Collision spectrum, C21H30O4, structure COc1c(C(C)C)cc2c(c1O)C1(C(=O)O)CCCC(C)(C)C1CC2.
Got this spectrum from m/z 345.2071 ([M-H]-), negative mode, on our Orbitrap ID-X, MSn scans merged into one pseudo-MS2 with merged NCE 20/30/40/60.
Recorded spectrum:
mz: 203.108; intensity: 0.02; ion: C13H15O2-
mz: 215.108; intensity: 0.07; ion: C14H15O2-
mz: 229.123; intensity: 0.03; ion: C15H17O2-
mz: 271.170; intensity: 0.14; ion: C18H23O2-
mz: 285.186; intensity: 0.09; ion: C19H25O2-
mz: 286.193; intensity: 0.93; ion: C19H26O2-
mz: 301.217; intensity: 1.00; ion: C20H29O2-
mz: 345.207; intensity: 0.58; ion: C21H29O4-
